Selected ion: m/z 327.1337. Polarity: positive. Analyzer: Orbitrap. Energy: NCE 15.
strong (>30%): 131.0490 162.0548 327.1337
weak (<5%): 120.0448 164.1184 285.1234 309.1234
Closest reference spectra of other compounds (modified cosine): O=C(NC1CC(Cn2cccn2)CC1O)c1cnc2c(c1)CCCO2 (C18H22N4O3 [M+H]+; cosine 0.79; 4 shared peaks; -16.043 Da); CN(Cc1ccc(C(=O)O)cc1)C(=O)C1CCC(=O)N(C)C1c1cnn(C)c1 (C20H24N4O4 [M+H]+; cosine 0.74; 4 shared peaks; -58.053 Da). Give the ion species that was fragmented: [M+H]+. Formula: C18H18N2O4. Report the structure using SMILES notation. CC(=O)Nc1ccc(C(=O)NCCc2ccc(C(=O)O)cc2)cc1.
